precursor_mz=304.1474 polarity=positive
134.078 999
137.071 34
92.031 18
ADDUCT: [M+H]+
NEUTRAL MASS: 303.1394
CANDIDATE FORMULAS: C14H23FNO3P (+0.5 ppm), C13H19F2N3O3 (+2.2 ppm), C10H24Cl2FN5 (+2.8 ppm), C8H22FN5O4S (+8.1 ppm); 29 CHNOPSFCl formulas within 10 ppm
FORMULA: C13H19F2N3O3
FRAGMENTS: 137.071 C7H9N2O+, 134.078 C6H10F2N+
SMILES: COC1(c2nnc(CN3CCCC3C(F)F)o2)CCOC1
INSTRUMENT: Bruker timsTOF Pro 2
COLLISION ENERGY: 40 eV
CCS: 169.8
